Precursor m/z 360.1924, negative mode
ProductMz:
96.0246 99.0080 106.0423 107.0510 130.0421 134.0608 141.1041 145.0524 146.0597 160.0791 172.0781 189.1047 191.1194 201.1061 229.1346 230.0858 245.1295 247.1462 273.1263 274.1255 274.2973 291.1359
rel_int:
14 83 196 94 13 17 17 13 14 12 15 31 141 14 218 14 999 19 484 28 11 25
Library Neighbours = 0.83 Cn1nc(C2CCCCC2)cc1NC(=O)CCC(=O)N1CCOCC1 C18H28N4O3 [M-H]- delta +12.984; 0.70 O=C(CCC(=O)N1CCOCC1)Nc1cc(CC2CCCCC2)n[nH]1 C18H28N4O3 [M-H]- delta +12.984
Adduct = [M-H]-
Formula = C19H27N3O4
Neutral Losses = C4H9NO (morpholine) to 273.1263
Rdbe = 8
Name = 1-{4-[(3-hydroxyphenyl)methyl]piperazin-1-yl}-4-(morpholin-4-yl)butane-1,4-dione
Smiles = Oc1cccc(CN2CCN(C(=O)CCC(=O)N3CCOCC3)CC2)c1
Instrument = Bruker timsTOF Pro 2
Collision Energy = 40 eV
Ccs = 184.1
